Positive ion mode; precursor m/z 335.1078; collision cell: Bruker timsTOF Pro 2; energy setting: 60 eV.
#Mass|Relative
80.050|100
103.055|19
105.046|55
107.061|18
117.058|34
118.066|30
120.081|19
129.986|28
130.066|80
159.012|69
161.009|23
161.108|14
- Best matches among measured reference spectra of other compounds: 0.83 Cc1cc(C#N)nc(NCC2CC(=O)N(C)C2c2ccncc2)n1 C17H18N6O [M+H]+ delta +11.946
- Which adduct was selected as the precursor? [M+H]+
- neutral_monoisotopic_mass: 334.0997
- Best-fit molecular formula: C16H16ClFN4O
- Compound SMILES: CN1C(=O)CC(CNc2ncc(Cl)cc2F)C1c1ccncc1
- What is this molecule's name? (4S,5R)-4-{[(5-chloro-3-fluoropyridin-2-yl)amino]methyl}-1-methyl-5-(pyridin-4-yl)pyrrolidin-2-one
